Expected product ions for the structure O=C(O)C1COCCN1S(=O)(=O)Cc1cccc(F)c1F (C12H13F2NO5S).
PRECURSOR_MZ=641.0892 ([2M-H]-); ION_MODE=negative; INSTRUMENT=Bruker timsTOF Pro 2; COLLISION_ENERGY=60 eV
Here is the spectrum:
major, >30% at m/z 127.0367 [C7H5F2-], 189.9908.
moderate, 5-30% at m/z 127.0402, 169.9897.
CCS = 230.0
